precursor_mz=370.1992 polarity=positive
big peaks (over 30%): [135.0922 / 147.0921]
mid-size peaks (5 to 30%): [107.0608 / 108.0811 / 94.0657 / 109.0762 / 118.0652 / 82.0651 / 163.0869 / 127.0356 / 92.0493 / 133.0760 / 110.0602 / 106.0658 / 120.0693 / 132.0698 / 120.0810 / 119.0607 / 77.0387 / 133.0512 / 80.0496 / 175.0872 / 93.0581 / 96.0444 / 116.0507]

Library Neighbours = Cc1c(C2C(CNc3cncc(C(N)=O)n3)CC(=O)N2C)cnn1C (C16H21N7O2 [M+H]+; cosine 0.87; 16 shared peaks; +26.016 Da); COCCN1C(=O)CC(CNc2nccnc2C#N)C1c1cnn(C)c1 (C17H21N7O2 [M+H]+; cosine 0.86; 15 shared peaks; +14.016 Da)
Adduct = [M+H]+
Candidate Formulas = C15H24FN7O3 (-1.5 ppm), C18H23N7O2 (+1.6 ppm), C17H36ClNOS2 (-2.1 ppm); 48 CHNOPSFCl formulas within 10 ppm
Formula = C18H23N7O2
Fragments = 147.0921 C9H11N2+; 135.0922 C8H11N2+; 108.0811 C7H10N+; 107.0608 C6H7N2+; 94.0657 C6H8N+
Smiles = COCCN1C(=O)CC(CNc2cnc(C#N)cn2)C1c1cnn(C)c1C
Instrument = Bruker timsTOF Pro 2
Collision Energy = 60 eV
Ccs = 191.9
